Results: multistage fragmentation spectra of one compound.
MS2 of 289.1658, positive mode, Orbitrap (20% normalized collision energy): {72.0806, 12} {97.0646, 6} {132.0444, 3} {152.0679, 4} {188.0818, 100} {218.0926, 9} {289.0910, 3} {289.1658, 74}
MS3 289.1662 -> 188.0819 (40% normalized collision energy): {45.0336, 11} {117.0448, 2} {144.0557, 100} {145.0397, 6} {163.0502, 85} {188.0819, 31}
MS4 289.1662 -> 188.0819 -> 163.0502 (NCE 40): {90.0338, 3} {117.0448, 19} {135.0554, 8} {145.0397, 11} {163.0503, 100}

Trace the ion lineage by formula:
C15H21N4O2+ -(C5H11NO)-> C10H10N3O+
Precursor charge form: [M+H]+. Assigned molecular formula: C15H20N4O2. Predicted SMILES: CC1COCCN1CCNC(=O)c1cn2ccccc2n1.
